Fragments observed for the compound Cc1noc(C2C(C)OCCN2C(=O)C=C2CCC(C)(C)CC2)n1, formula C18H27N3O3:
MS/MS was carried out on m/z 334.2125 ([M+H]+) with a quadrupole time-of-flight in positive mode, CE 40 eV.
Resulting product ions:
79.055 (4)(C6H7+)  81.034 (3)(C5H5O+)  81.070 (32)(C6H9+)  91.054 (2)(C7H7+)  95.086 (4)(C7H11+)  100.076 (16)(C5H10NO+)  107.086 (23)(C8H11+)  109.102 (5)(C8H13+)  123.118 (21)(C9H15+)  151.113 (100)(C10H15O+)
